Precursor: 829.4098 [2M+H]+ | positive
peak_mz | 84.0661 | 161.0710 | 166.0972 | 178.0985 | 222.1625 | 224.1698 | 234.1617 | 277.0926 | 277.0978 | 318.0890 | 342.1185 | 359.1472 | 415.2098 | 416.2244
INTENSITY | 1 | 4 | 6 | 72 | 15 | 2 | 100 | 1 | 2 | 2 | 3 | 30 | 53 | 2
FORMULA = C20H26N6O4
FRAGMENTS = 234.1617 C13H20N3O+, 178.0985 C9H12N3O+, 166.0972 C8H12N3O+, 161.0710 C9H9N2O+
RDBE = 11
GROUPS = amide, lactam, nitro, pyridine, pyrazole
SMILES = Cc1ncc([N+](=O)[O-])cc1C(=O)NCC1CC(=O)N(C(C)(C)C)C1c1cnn(C)c1
INSTRUMENT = Bruker timsTOF Pro 2
COLLISION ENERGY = 40 eV
CCS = 284.1
